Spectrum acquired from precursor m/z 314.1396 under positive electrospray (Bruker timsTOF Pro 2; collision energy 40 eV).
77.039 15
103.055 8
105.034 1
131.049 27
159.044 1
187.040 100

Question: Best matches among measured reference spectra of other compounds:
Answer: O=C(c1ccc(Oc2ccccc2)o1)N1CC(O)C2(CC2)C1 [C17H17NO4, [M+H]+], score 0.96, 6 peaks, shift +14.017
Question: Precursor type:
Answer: [M+H]+
Question: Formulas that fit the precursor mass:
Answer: C11H16F5N5 (-0.8 ppm), C18H19NO4 (+2.9 ppm), C12H21F2NO6 (-4.4 ppm), C10H24ClN5O2S (-5.1 ppm), C12H28NO2PS2 (+7.7 ppm); 35 CHNOPSFCl formulas within 10 ppm
Question: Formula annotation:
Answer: C18H19NO4
Question: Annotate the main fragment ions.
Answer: 187.040 C11H7O3+, 131.049 C9H7O+, 77.039 C6H5+
Question: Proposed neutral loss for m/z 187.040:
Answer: C7H13NO
Question: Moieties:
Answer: amide; alcohol; benzene ring; pyrrolidine; furan
Question: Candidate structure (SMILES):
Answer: O=C(c1ccc(Oc2ccccc2)o1)N1CCC(O)(C2CC2)C1
